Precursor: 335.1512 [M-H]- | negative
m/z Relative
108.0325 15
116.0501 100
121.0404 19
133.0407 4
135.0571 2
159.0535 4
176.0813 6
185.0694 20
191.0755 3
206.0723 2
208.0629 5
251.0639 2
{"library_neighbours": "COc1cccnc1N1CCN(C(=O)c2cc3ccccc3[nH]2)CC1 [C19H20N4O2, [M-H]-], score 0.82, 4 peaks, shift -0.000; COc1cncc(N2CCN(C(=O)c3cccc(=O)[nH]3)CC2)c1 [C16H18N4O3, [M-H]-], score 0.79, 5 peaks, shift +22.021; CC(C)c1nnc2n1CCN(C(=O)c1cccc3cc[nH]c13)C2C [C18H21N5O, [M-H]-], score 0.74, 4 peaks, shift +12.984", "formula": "C19H20N4O2", "fragments": "185.0694 C11H9N2O-, 176.0813 C9H10N3O-, 133.0407 C7H5N2O-, 121.0404 C6H5N2O-, 116.0501 C8H6N-, 108.0325 C5H4N2O-", "groups": "amide, methoxy, benzene ring, pyridine, indole, piperazine", "smiles": "COc1ccc(N2CCN(C(=O)c3cc4ccccc4[nH]3)CC2)nc1", "instrument": "Bruker timsTOF Pro 2", "collision_energy": "40 eV", "ccs": "191.0"}
